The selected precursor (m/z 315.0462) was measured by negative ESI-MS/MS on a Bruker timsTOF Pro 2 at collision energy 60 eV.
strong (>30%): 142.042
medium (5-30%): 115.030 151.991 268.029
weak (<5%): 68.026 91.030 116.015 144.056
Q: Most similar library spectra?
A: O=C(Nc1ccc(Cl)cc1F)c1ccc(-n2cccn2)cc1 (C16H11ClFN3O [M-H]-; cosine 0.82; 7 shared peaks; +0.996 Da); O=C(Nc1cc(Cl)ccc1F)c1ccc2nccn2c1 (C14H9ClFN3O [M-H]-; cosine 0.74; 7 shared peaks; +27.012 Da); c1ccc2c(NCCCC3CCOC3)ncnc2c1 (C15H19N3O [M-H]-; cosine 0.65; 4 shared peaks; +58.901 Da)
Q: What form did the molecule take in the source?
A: [M-H]-
Q: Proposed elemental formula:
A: C15H10ClFN4O
Q: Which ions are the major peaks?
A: 151.991 C7H3ClNO-; 142.042 C8H4N3-; 68.026 C2H2N3-
Q: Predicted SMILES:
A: O=C(Nc1ccc(Cl)cc1F)c1ccc(-n2cncn2)cc1
